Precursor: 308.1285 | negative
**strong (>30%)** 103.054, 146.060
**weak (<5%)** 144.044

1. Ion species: [M-H]-
2. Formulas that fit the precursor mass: C14H20ClN5O (+0.4 ppm), C17H21F2NS (-1.6 ppm), C19H19NO3 (-2.3 ppm), C11H20FN3O6 (+7.0 ppm); 34 CHNOPSFCl formulas within 10 ppm
3. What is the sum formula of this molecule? C19H19NO3
4. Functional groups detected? carboxylic acid, amide, benzene ring
5. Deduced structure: CC(CNC(=O)C1Cc2ccccc21)(C(=O)O)c1ccccc1
6. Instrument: Bruker timsTOF Pro 2
7. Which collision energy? 40 eV
8. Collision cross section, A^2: 174.1
